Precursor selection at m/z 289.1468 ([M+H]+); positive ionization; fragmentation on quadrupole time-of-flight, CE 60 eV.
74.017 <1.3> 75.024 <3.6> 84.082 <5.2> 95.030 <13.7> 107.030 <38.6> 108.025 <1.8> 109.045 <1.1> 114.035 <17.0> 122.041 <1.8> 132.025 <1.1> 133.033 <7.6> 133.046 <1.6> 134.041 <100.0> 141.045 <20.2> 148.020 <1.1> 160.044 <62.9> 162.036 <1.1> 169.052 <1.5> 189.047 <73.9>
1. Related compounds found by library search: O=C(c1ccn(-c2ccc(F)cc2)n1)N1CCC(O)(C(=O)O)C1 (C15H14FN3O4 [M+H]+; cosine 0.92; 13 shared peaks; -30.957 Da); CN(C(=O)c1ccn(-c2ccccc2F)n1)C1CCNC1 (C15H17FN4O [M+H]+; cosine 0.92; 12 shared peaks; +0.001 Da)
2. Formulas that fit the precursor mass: C7H19ClF2N8 (+2.1 ppm), C15H17FN4O (+3.1 ppm), C10H23F2N2O3P (-6.6 ppm); 22 CHNOPSFCl formulas within 10 ppm
3. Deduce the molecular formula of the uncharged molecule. C15H17FN4O
4. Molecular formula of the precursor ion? C15H18FN4O+
5. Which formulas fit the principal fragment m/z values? 189.047 C10H6FN2O+; 160.044 C9H5FN2+; 95.030 C6H4F+; 84.082 C5H10N+
6. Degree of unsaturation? 9
7. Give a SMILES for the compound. NC1CCCN(C(=O)c2ccn(-c3cccc(F)c3)n2)C1
